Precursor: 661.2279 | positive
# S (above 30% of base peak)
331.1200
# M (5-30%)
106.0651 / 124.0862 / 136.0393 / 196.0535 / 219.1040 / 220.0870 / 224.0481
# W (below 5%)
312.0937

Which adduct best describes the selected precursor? [2M+H]+
Which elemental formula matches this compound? C19H14N4O2
Fragment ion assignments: 331.1200 C19H15N4O2+; 136.0393 C7H6NO2+; 106.0651 C7H8N+
Which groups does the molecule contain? amide, nitrile, benzene ring
Which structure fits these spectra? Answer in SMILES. Cc1ccc(NC(=O)c2cccc(Oc3cnc(C#N)cn3)c2)cc1
Instrument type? Bruker timsTOF Pro 2
Which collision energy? stepped 20/40/60 eV
Collision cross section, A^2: 246.2
